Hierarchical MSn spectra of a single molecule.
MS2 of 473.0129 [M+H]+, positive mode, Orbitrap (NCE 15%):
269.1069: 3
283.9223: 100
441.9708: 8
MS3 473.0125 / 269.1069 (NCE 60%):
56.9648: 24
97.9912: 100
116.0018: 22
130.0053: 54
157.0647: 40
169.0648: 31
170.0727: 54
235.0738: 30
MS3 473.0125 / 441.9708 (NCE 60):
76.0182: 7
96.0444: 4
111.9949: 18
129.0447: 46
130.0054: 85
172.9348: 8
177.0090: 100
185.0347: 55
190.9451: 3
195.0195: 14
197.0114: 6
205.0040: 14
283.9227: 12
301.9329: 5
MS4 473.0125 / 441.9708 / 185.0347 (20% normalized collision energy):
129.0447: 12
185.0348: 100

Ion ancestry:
C19H15BrClN6O2+, minus CH5N gives C18H10BrClN5O2+, minus C8H5BrClN3 gives C10H5N2O2+
Deduce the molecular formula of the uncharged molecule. C19H14BrClN6O2. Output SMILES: CNC(=O)c1cc(C#N)cc(C)c1NC(=O)c1cc(Br)nn1-c1ncccc1Cl. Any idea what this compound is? Cyantraniliprole.
